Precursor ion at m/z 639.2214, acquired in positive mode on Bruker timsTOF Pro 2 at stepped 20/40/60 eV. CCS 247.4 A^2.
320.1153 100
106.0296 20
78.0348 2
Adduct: [2M+H]+
Formula: C17H13N5O2
Precursor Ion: C34H27N10O4+
Fragments: 320.1153 C17H14N5O2+
Smiles: Cc1c[nH]c(=O)n1-c1cccc(-c2noc(-c3cccnc3)n2)c1
Name: 5-methyl-1-{3-[5-(pyridin-3-yl)-1,2,4-oxadiazol-3-yl]phenyl}-2,3-dihydro-1H-imidazol-2-one
